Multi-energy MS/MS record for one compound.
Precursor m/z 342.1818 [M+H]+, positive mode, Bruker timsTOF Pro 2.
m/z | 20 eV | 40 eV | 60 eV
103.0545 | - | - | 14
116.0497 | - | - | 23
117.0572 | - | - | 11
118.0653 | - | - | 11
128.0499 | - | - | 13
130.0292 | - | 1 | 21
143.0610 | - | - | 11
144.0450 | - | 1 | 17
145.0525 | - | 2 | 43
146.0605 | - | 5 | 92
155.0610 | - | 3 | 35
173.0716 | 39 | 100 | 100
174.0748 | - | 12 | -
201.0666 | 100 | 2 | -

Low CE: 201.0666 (C11H9N2O2+) most intense. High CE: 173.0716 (C10H9N2O+) most intense.
1. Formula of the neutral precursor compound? C19H23N3O3
2. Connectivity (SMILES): Cc1nn(CC(=O)N(CC2CCOC2)C2CC2)c(=O)c2ccccc12
